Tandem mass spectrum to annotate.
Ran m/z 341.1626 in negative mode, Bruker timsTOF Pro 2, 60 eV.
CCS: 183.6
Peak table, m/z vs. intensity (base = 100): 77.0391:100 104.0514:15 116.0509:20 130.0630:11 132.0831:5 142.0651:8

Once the [M-H]- adduct is accounted for, M = 341.1626 + 1.0073 = 342.1699 Da.
48 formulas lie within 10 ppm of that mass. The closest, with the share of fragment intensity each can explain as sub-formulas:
C11H22N10OS 0.0 ppm, 100%
C15H23FN4O4 -1.3 ppm, 100%
C18H22N4O3 +2.0 ppm, 100%
C16H27N2O4P -2.8 ppm, 100%
C17H27ClN2O3 -3.3 ppm, 100%
Result: C18H22N4O3 (+2.0 ppm, RDBE 10). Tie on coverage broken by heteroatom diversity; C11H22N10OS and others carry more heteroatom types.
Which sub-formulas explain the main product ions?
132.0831 C9H10N-, loss of C9H11N3O3
116.0509 C8H6N-, loss of C10H15N3O3
104.0514 C7H6N-, loss of C11H15N3O3
77.0391 C6H5-, loss of C12H16N4O3
Formula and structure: C18H22N4O3; n1cccn1CCCNC(=O)C1COCC(=O)N1Cc1ccccc1
